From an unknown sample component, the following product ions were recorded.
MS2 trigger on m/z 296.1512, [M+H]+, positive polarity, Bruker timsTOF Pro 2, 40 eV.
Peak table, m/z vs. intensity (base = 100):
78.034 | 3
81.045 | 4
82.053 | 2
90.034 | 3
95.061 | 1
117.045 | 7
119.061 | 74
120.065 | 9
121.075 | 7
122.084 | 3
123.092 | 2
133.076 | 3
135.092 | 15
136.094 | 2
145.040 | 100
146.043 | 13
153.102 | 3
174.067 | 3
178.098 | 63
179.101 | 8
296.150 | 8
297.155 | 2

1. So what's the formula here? C16H17N5O
2. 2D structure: O=C(NCC1CCc2nccn2C1)c1cnc2ccccn12
3. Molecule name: N-({5H,6H,7H,8H-imidazo[1,2-a]pyridin-6-yl}methyl)imidazo[1,2-a]pyridine-3-carboxamide
